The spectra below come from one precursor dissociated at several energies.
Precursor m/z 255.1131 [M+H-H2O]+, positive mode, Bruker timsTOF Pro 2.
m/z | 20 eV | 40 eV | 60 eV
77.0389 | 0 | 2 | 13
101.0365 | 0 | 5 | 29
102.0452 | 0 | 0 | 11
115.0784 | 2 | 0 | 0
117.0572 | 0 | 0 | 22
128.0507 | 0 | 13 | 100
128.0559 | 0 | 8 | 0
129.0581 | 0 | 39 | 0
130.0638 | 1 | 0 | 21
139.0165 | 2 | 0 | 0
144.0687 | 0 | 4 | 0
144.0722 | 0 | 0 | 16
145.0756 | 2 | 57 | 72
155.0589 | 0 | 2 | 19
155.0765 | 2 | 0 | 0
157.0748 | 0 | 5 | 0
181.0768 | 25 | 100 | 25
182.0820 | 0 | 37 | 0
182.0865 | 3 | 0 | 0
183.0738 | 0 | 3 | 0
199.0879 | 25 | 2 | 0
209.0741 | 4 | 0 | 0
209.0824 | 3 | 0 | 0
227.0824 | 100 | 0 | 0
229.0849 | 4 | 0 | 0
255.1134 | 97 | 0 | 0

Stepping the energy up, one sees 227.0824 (C13H11N2O2+) lose its lead to 128.0507 (C9H6N+).
fragments	227.0824 C13H11N2O2+, 199.0879 C12H11N2O+, 181.0768 C12H9N2+, 155.0589 C10H7N2+, 145.0756 C9H9N2+, 130.0638 C9H8N+, 129.0581 C9H7N+, 128.0507 C9H6N+
formula	C15H16N2O3
smiles	CCOC(=O)CCC(=O)Nc1cccc2cccnc12
name	ethyl 3-[(quinolin-8-yl)carbamoyl]propanoate
